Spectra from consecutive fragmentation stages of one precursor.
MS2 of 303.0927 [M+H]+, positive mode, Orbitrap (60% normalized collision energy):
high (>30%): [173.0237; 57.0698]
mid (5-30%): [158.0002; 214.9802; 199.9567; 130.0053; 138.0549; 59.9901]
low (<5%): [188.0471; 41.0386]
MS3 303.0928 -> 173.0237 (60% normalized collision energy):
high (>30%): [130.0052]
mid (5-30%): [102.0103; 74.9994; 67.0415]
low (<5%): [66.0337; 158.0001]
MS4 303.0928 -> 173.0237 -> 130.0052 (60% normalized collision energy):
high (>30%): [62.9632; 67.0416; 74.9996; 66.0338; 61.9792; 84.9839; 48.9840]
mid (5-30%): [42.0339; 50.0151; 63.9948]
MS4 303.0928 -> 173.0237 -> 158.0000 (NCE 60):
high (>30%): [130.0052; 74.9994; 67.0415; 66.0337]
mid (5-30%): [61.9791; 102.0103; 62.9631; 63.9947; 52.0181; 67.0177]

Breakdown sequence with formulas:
C13H20ClN2O2S+ -(C6H12NS)-> C7H8ClNO2+ -(C2H3O)-> C5H5ClNO+
C13H20ClN2O2S+ -(C6H12NS)-> C7H8ClNO2+ -(CH3)-> C6H5ClNO2+
{"formula": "C13H19ClN2O2S", "smiles": "COc1cc(NC(=S)NCC(C)C)c(OC)cc1Cl", "name": "1-(4-chloro-2,5-dimethoxyphenyl)-3-(2-methylpropyl)thiourea"}
